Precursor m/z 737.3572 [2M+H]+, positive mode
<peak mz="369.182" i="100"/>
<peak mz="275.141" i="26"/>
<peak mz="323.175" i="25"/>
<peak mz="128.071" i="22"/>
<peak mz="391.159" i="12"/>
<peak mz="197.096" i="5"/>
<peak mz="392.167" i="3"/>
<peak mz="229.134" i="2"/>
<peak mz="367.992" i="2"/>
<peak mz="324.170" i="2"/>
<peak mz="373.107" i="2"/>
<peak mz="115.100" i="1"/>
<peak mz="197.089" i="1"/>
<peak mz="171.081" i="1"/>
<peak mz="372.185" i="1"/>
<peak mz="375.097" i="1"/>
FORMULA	C21H24N2O4
PRECURSOR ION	C42H49N4O8+
SMILES	O=C(CN1CCCC1C(=O)O)NCc1ccc(COc2ccccc2)cc1
NAME	(2R)-1-[({[4-(phenoxymethyl)phenyl]methyl}carbamoyl)methyl]pyrrolidine-2-carboxylic acid
INSTRUMENT	Bruker timsTOF Pro 2
COLLISION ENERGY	40 eV
CCS	260.3
